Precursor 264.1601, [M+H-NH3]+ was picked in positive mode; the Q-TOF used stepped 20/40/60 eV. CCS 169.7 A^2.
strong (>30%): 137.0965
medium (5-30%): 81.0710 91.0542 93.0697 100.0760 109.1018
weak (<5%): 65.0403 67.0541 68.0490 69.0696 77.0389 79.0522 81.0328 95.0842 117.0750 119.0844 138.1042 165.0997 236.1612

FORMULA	C15H24N2O3
SMILES	COC1CC(C(N)=O)N(C(=O)C=C2CCC(C)CC2)C1
NAME	(2S,4S)-4-methoxy-1-[2-(4-methylcyclohexylidene)acetyl]pyrrolidine-2-carboxamide
